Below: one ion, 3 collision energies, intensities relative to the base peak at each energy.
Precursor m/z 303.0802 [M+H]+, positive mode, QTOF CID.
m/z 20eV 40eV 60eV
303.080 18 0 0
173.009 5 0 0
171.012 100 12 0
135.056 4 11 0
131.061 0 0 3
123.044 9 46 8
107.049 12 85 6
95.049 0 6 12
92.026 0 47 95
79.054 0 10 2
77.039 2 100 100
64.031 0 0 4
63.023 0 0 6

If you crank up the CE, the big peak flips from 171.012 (C7H7O3S+) to 77.039 (C6H5+).
Question: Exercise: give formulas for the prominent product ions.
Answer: 171.012 C7H7O3S+; 107.049 C7H7O+; 95.049 C6H7O+; 92.026 C6H4O+; 79.054 C6H7+; 77.039 C6H5+
Question: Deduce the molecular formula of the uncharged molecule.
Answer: C15H14N2O3S
Question: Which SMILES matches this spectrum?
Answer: O(C)c1ccc(S(=O)(=O)n2c(C)nc3ccccc32)cc1
